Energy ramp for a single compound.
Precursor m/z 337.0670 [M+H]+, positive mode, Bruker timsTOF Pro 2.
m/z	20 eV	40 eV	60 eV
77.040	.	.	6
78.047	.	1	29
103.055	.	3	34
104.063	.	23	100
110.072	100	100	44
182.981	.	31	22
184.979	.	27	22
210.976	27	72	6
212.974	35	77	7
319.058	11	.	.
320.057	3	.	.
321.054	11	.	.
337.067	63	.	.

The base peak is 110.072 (C5H8N3+) when the collision energy is low and 104.063 (C8H8+) when it is high.
For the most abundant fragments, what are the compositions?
319.058 C14H16BrN4+, 210.976 C9H8BrO+, 182.981 C8H8Br+, 110.072 C5H8N3+, 104.063 C8H8+, 103.055 C8H7+
What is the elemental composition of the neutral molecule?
C14H17BrN4O
Suggested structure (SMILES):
Cc1cc(C)c(Br)c(C(=O)NCCc2nncn2C)c1
State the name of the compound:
2-bromo-3,5-dimethyl-N-[2-(4-methyl-4H-1,2,4-triazol-3-yl)ethyl]benzamide
